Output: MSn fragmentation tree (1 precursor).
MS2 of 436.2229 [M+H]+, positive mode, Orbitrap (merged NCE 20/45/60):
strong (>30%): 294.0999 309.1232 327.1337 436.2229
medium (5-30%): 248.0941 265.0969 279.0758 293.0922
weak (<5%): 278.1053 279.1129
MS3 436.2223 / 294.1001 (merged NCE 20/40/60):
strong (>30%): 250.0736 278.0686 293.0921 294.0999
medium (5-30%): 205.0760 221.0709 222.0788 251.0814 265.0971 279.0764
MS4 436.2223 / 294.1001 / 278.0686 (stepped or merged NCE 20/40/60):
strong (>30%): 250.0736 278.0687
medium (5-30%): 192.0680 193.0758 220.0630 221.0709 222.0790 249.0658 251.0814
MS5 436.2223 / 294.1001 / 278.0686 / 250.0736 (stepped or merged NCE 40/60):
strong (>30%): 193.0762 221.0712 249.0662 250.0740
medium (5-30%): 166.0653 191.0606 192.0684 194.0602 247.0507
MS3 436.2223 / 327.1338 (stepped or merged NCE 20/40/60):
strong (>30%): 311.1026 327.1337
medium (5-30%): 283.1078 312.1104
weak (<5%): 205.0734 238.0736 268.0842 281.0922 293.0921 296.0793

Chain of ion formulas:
C25H30N3O4+, minus C8H16NO gives C17H14N2O3+, minus CH4 gives C16H10N2O3+, minus CO gives C15H10N2O2+
Q: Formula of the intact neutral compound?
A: C25H29N3O4
Q: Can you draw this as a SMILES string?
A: COc1ccc(Nc2cc(C(=O)N3CCCC(C)C3)nc3cc(OC)c(OC)cc23)cc1
Q: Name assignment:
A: 6,7-DIMETHOXY-N-(4-METHOXYPHENYL)-2-(3-METHYLPIPERIDINE-1-CARBONYL)QUINOLIN-4-AMINE
